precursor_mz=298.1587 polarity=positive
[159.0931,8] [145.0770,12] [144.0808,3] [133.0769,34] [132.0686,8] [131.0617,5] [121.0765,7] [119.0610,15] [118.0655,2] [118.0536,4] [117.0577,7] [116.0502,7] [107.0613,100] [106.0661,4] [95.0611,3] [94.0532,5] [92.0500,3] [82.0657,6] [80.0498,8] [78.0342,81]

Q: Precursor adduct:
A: [M+H]+
Q: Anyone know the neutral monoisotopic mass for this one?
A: 297.1511
Q: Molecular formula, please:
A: C14H23N3O2S
Q: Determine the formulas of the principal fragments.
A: 159.0931 C10H11N2+, 145.0770 C9H9N2+, 133.0769 C8H9N2+, 132.0686 C8H8N2+, 119.0610 C7H7N2+, 107.0613 C6H7N2+, 80.0498 C5H6N+, 78.0342 C5H4N+
Q: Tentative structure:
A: CCCCS(=O)(=O)NC1CCN(c2ccccn2)CC1
Q: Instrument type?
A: Bruker timsTOF Pro 2
Q: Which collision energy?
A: 60 eV
Q: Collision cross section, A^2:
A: 166.1
